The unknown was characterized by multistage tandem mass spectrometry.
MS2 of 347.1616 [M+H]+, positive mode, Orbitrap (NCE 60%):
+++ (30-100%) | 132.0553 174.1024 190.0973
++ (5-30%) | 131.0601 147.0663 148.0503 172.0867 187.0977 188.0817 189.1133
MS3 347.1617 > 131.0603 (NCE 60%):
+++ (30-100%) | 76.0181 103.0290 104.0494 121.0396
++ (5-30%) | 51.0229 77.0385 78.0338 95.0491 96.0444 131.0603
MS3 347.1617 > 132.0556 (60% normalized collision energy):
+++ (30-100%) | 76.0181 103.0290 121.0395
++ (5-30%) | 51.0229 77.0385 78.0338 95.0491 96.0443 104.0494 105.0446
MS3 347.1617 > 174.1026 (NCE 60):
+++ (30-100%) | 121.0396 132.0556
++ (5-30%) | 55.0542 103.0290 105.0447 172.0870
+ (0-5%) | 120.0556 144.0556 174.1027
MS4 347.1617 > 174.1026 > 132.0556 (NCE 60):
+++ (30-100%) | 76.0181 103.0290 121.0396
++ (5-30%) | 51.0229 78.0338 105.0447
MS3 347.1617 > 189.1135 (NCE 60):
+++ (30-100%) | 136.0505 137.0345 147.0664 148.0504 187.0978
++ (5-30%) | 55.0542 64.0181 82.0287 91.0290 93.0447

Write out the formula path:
C19H19N6O+ -(C11H12N4O)-> C8H7N2+
C19H19N6O+ -(C12H13N3O)-> C7H6N3+
C19H19N6O+ -(C9H6N2O)-> C10H13N4+
formula	C19H18N6O
smiles	c1ccc2c(Cc3nc(-c4ccnc(N5CCCC5)c4)no3)c[nH]c2n1
